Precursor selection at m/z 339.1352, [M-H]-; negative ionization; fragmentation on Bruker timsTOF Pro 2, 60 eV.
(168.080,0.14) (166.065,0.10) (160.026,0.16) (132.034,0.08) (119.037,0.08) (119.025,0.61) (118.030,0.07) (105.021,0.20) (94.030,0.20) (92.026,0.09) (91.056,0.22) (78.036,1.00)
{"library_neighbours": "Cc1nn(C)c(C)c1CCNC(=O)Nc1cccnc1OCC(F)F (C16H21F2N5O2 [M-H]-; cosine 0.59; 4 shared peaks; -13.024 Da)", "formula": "C19H20N2O4", "fragments": "166.065 C12H8N-; 119.025 C6H3N2O-; 94.030 C5H4NO-; 91.056 C7H7-; 78.036 C5H4N-", "rdbe": "11", "smiles": "O=C(O)c1ccc(C(=O)N(CCc2ccccc2)C2CCOC2)cn1"}
